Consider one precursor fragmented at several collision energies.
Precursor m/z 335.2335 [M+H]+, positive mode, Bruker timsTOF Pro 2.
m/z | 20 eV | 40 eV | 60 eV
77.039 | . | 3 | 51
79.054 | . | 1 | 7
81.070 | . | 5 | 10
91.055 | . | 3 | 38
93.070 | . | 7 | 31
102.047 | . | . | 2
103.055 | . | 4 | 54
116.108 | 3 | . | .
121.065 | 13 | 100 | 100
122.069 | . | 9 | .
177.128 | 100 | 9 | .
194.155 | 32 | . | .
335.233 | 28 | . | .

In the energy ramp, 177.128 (C12H17O+) starts as the base peak and 121.065 (C8H9O+) ends as it.
Fragments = 194.155 C12H20NO+, 177.128 C12H17O+, 121.065 C8H9O+, 103.055 C8H7+, 93.070 C7H9+, 91.055 C7H7+, 77.039 C6H5+
Formula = C19H30N2O3
Smiles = CC(C)COc1ccc(CCNC(=O)NC2CCC(O)CC2)cc1
